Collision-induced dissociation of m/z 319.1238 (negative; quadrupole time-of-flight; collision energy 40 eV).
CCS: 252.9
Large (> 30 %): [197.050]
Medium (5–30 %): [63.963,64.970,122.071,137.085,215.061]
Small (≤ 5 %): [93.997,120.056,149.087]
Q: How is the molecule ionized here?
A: [M-H]-
Q: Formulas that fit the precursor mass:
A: C7H22ClFN8OS (+0.3 ppm), C15H20N4O2S (+1.2 ppm), C14H24O6S (+5.4 ppm), C17H21ClN2O2 (+6.0 ppm); 47 CHNOPSFCl formulas within 10 ppm
Q: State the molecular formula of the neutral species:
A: C15H20N4O2S
Q: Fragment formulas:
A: 215.061 C7H11N4O2S-, 197.050 C7H9N4OS-, 137.085 C6H9N4-, 122.071 C6H8N3-, 120.056 C6H6N3-, 93.997 CH4NO2S-, 64.970 HO2S-, 63.963 O2S-
Q: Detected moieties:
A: sulfonamide, benzene ring
Q: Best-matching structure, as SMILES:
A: O=S(=O)(CCc1ccccc1)NCc1nnc(C2CC2)n1C
Q: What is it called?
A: N-[(5-cyclopropyl-4-methyl-4H-1,2,4-triazol-3-yl)methyl]-2-phenylethane-1-sulfonamide
